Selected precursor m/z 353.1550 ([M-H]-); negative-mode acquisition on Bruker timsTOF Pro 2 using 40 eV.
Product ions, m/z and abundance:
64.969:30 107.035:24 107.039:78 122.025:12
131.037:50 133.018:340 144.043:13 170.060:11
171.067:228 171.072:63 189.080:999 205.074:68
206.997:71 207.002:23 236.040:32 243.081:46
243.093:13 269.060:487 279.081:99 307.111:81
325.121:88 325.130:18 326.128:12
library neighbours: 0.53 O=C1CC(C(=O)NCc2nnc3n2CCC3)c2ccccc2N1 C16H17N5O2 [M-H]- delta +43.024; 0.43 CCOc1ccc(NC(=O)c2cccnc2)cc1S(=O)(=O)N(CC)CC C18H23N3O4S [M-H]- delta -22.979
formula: C17H26N2O4S
fragments: 279.081 C13H15N2O3S-, 269.060 C11H13N2O4S-, 189.080 C11H11NO2-
smiles: CCOc1ccc(S(=O)(=O)N(CC)CC)cc1NC(=O)C1CCC1
